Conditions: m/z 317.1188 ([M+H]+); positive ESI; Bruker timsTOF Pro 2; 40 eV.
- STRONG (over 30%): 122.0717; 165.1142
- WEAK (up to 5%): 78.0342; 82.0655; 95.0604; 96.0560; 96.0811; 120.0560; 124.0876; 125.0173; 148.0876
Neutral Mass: 316.1106
Candidate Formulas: C18H17FO4 (+1.4 ppm), C12H21N4O2PS (-2.4 ppm), C14H22ClN2O2P (+2.5 ppm), C14H16N6OS (+2.8 ppm); 60 CHNOPSFCl formulas within 10 ppm
Formula: C14H16N6OS
Fragments: 165.1142 C8H13N4+; 122.0717 C6H8N3+; 96.0560 C4H6N3+
Smiles: n1c(-c2cccs2)noc1C(C)NC1CCc2ncnn2C1
